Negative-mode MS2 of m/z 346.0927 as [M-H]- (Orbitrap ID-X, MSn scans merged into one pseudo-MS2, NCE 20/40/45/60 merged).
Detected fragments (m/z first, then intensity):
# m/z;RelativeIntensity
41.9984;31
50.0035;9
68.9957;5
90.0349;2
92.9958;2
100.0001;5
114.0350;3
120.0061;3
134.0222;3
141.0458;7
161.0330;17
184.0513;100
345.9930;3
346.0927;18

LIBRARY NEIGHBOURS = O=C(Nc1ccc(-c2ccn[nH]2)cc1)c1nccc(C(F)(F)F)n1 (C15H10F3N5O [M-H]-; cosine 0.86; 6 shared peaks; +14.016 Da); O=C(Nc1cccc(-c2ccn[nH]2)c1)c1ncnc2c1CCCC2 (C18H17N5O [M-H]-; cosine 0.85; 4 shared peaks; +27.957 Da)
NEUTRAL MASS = 347.0994
FORMULA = C16H12F3N5O
DIAGNOSTIC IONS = 41.9984 = cyanate
SMILES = Cc1nc(C(=O)Nc2cccc(-c3ccn[nH]3)c2)cc(C(F)(F)F)n1
